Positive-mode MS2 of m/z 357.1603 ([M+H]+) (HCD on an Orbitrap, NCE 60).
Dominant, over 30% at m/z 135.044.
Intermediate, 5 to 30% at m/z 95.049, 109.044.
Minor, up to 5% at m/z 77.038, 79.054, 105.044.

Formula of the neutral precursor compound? C20H21FN2O3. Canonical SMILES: COc1ccccc1C(=O)NCC1CC(=O)N(Cc2ccc(F)cc2)C1.
